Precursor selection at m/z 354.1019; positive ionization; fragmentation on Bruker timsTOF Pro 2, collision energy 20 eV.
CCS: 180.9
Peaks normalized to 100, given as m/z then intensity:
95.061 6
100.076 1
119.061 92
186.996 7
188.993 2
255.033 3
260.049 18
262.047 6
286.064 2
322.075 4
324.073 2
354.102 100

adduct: [M+H]+
neutral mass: 353.0942
fragments: 260.049 C11H12ClFNO3+; 186.996 C8H5ClFO2+; 119.061 C7H7N2+
formula: C16H17ClFN3O3
smiles: COc1cc(Cl)c(F)c(C(=O)N2CC(OC)CC2c2ncc[nH]2)c1
